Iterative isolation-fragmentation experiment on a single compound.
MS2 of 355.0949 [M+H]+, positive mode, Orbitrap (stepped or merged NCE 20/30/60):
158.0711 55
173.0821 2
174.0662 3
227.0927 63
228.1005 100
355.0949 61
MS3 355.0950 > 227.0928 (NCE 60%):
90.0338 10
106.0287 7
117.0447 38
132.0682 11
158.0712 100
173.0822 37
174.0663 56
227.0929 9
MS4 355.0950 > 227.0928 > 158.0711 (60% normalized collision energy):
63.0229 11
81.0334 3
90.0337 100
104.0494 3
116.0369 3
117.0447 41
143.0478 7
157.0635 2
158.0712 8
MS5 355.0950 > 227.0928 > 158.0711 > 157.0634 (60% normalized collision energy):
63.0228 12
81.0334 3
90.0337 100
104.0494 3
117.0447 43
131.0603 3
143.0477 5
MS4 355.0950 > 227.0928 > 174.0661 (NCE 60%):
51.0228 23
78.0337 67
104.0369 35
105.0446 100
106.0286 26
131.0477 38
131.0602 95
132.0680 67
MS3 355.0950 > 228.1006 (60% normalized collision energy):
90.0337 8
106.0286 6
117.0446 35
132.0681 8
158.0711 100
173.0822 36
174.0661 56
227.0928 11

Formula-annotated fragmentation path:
C18H16ClN4O2+ -(C6H5ClO)-> C12H11N4O+ -(C3H3N)-> C9H8N3O+
C18H16ClN4O2+ -(C6H4ClO)-> C12H12N4O+
Q: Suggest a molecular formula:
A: C18H15ClN4O2
Q: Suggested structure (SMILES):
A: CC(Oc1cccc(Cl)c1)c1nc(-c2ccc3ncn(C)c3c2)no1
Q: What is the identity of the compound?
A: 6-{5-[1-(3-CHLOROPHENOXY)ETHYL]-1,2,4-OXADIAZOL-3-YL}-1-METHYL-1H-1,3-BENZODIAZOLE
